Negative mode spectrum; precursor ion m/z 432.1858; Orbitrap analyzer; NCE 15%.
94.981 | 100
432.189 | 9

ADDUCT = [M+Cl]-
FORMULA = C23H28FN3O2
SMILES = Cc1ccc(CNC(=O)C2(C)CCN(C(=O)Nc3ccc(C)c(F)c3)CC2)cc1
NAME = N1-(3-FLUORO-4-METHYLPHENYL)-4-METHYL-N4-[(4-METHYLPHENYL)METHYL]PIPERIDINE-1,4-DICARBOXAMIDE
